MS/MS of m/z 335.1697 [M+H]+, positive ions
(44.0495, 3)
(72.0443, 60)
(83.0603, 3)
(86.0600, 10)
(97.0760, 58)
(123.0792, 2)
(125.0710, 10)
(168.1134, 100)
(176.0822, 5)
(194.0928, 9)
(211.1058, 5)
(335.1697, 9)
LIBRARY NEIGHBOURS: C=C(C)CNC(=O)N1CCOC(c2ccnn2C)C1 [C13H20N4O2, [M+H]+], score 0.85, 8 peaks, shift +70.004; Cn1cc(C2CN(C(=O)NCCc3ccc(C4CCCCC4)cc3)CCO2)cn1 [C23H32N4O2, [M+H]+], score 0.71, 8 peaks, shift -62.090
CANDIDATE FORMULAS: C15H25F2N2O2P (+0.8 ppm), C14H21F3N4O2 (+2.3 ppm), C12H18N10O2 (+3.0 ppm), C13H26ClF3N2O2 (-3.2 ppm); 18 CHNOPSFCl formulas within 5 ppm
FORMULA: C14H21F3N4O2
PRECURSOR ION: C14H22F3N4O2+
FRAGMENTS: 211.1058 C8H14F3N2O+, 194.0928 C9H12N3O2+, 176.0822 C9H10N3O+, 168.1134 C8H14N3O+, 125.0710 C6H9N2O+, 97.0760 C5H9N2+, 86.0600 C4H8NO+, 72.0443 C3H6NO+
GROUPS: urea, morpholine, pyrazole, trifluoromethyl
SMILES: CC(C)C(NC(=O)N1CCOC(c2ccnn2C)C1)C(F)(F)F
INSTRUMENT: Orbitrap ID-X
COLLISION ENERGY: NCE 30%
